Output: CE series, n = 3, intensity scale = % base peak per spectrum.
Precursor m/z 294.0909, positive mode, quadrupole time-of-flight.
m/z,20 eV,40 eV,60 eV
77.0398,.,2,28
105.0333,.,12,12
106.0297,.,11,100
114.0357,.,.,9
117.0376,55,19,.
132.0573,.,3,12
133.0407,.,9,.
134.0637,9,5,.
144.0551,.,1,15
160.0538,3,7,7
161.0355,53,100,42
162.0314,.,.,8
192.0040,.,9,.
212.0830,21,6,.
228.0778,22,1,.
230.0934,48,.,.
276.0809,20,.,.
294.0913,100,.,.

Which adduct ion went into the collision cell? [M+H]+. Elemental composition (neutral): C13H15N3O3S. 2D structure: CS(=O)C1(CNC(=O)c2cc(-c3ccco3)[nH]n2)CC1.
